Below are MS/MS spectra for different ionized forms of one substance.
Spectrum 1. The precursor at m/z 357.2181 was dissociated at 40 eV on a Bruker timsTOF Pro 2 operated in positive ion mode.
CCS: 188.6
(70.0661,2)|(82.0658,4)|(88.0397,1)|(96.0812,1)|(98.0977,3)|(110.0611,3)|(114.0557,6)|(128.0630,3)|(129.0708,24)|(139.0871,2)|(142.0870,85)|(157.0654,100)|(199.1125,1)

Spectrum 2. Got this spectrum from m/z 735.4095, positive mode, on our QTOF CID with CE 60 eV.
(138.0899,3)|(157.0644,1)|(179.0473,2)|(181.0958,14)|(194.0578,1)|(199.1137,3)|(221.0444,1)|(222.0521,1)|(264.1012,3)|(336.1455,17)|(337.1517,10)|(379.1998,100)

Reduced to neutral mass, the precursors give 356.2108 from 357.2181 as [M+H]+; 356.2101 from 735.4095 as [2M+Na]+.
Provide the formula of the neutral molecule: C21H28N2O3. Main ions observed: from the [M+H]+ precursor, 157.0654 C11H9O+, 142.0870 C7H12NO2+, 129.0708 C10H9+, 114.0557 C5H8NO2+, 82.0658 C5H8N+. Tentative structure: COC1CCN(C(=O)NCc2c(OC(C)C)ccc3ccccc23)CC1.
